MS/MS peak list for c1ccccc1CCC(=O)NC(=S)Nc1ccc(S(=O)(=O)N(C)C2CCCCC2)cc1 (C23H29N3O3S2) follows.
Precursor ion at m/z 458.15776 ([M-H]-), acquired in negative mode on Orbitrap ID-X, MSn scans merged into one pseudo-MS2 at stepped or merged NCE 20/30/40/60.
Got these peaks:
strong (>30%): 41.99822 91.04240 107.03727 116.03759 132.03236 148.07584 155.00395 267.11582 399.17285
medium (5-30%): 57.97496 179.99908 292.11081
weak (<5%): 119.02465 131.04947
